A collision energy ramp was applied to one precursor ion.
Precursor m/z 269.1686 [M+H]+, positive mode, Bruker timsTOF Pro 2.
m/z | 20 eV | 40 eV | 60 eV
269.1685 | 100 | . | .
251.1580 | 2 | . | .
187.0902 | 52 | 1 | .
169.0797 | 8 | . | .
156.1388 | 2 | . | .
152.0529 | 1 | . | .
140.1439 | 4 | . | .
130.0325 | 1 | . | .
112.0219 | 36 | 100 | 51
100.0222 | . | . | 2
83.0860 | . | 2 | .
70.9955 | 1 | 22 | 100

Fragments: 187.0902 C8H15N2OS+; 112.0219 C5H6NS+
Formula: C14H24N2OS
Smiles: Cc1nc(CN(CC(C)O)C2CCCCC2)cs1
